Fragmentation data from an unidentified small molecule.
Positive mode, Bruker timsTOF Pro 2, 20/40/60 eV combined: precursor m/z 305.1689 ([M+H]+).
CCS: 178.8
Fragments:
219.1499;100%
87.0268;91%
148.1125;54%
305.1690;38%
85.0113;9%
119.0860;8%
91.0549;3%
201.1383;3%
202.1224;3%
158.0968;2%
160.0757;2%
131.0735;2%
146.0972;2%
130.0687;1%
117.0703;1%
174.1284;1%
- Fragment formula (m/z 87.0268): C4H7S+
- Formula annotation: C17H24N2OS
- Which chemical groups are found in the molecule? lactam; secondary amine; thioether; benzene ring
- SMILES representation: c1c(C)cc(C)c(N2CCC(NC3CCSC3)C2=O)c1C
